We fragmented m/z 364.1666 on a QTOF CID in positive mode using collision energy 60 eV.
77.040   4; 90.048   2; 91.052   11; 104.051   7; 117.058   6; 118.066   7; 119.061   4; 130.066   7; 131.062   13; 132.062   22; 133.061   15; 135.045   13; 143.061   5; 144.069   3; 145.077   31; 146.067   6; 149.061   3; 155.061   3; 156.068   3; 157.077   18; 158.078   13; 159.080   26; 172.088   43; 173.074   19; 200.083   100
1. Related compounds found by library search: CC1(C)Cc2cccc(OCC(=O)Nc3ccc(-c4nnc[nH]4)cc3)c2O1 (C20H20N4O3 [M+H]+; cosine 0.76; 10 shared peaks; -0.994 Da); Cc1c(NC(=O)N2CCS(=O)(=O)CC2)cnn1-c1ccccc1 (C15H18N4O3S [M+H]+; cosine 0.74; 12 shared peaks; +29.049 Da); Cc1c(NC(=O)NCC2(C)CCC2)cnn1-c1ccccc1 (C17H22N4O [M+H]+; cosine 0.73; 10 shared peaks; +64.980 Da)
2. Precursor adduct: [M+H]+
3. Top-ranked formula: C21H21N3O3
4. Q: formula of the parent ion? C21H22N3O3+
5. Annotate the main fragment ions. 200.083 C11H10N3O+, 172.088 C10H10N3+, 159.080 C11H11O+, 145.077 C9H9N2+, 135.045 C8H7O2+, 118.066 C8H8N+, 117.058 C8H7N+, 104.051 C7H6N+
6. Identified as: 2-[(2,2-dimethyl-2,3-dihydro-1-benzofuran-7-yl)oxy]-N-[4-(1H-pyrazol-1-yl)phenyl]acetamide
7. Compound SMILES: c1ccn(-c2ccc(NC(=O)COc3cccc4c3OC(C)(C)C4)cc2)n1
